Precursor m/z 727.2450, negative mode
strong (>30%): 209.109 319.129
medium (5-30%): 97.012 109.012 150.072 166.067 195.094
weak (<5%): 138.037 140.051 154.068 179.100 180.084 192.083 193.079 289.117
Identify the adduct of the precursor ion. [2M-H]-. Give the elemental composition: C18H21FN2O3S. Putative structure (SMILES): c1cc(N2CCN(Cc3cc(C(=O)O)sc3C)CC2)cc(OC)c1F. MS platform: Bruker timsTOF Pro 2. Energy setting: 60 eV. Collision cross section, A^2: 267.1.
